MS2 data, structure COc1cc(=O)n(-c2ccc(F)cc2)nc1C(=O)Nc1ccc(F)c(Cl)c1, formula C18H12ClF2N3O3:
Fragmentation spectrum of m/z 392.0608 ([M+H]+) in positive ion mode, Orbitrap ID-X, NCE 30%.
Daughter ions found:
# big peaks (>30%)
123.0348; 247.0513 [C12H8FN2O3+]; 265.0617; 392.0611 [C18H13ClF2N3O3+]
# small peaks (<5%)
113.0397; 221.0728
